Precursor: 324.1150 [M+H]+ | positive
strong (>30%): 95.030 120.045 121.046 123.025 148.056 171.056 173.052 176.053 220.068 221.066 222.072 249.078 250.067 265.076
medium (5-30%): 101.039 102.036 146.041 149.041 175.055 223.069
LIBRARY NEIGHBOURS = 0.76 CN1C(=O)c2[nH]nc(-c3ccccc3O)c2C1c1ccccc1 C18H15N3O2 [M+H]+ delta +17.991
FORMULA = C18H14FN3O2
GROUPS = lactam, phenol, benzene ring, pyrazole, aryl fluoride
SMILES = CN1C(=O)c2[nH]nc(-c3ccccc3O)c2C1c1ccc(F)cc1
NAME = 4-(4-fluorophenyl)-3-(2-hydroxyphenyl)-5-methyl-1H,4H,5H,6H-pyrrolo[3,4-c]pyrazol-6-one
INSTRUMENT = Bruker timsTOF Pro 2
COLLISION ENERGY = 60 eV
CCS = 171.7
